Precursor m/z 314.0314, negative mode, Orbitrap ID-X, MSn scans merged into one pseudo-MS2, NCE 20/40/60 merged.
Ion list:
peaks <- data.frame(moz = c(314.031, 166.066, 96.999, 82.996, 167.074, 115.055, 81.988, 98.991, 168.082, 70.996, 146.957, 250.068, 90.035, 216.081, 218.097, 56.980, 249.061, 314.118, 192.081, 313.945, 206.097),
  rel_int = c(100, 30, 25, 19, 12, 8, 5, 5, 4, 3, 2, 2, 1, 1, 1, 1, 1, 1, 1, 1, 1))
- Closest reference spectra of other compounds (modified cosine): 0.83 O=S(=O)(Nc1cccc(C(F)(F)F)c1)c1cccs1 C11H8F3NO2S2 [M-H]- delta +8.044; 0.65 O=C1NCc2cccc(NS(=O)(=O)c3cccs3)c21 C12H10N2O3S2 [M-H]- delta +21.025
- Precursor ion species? [M-H]-
- Which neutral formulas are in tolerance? C16H13NO2S2 (-0.3 ppm), C16H5N5O3 (-1.8 ppm), C9H10F4N3O3P (-2.9 ppm), C7H13F4NO6S (-4.1 ppm), C10H11Cl2N7O (-4.9 ppm); 36 CHNOPSFCl formulas within 5 ppm
- State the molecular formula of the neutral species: C16H13NO2S2
- Can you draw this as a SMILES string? O=S(=O)(Nc1ccc(-c2ccccc2)cc1)c1cccs1
- What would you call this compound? N-[1,1'-biphenyl]-4-yl-2-thiophenesulfonamide
